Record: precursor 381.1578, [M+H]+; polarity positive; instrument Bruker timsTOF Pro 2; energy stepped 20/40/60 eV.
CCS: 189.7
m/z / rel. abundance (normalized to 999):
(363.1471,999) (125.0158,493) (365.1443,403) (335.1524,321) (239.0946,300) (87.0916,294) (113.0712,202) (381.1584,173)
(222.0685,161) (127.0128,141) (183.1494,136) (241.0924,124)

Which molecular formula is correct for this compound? C19H25ClN2O4
What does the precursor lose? H2O (water) to 363.1471, CH2O2 (formic acid (or H2O + CO)) to 335.1524
Groups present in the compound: carboxylic acid; amide; benzene ring; piperazine; aryl chloride
Structure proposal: N1(C(=O)CC(C)(C)CC(=O)O)CCN(C(=O)Cc2ccccc2Cl)CC1
